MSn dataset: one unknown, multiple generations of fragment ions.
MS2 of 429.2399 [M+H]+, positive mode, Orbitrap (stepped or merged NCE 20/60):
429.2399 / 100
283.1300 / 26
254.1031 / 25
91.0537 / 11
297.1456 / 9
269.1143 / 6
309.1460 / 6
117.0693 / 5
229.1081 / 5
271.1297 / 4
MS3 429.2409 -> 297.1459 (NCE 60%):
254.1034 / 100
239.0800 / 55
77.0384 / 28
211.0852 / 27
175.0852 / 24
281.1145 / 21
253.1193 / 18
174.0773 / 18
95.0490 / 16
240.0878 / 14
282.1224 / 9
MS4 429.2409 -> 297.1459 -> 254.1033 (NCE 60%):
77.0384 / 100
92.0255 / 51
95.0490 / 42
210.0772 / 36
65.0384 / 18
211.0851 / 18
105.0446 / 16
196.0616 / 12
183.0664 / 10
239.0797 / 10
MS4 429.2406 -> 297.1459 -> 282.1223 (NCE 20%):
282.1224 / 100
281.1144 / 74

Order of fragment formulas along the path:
C25H29N6O+ -(C10H12)-> C15H17N6O+ -(C2H5N)-> C13H12N5O+
C25H29N6O+ -(C10H12)-> C15H17N6O+ -(CH3)-> C14H14N6O+
Predicted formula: C25H28N6O. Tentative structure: COc1ccc(Nc2nc(N3CCC(Cc4ccccc4)CC3)nc3c2cnn3C)cc1.
